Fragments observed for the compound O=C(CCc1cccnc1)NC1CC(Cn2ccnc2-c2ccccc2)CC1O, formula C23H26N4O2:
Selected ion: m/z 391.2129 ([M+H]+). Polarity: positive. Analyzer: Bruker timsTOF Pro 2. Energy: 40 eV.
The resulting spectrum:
- LARGE [>30%]: 96.082 / 134.061 / 145.077 / 151.087
- MEDIUM [5-30%]: 79.054 / 97.066 / 106.066 / 114.092 / 247.144 / 391.212
- SMALL [<5%]: 81.058 / 229.135
Collision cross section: 184.1
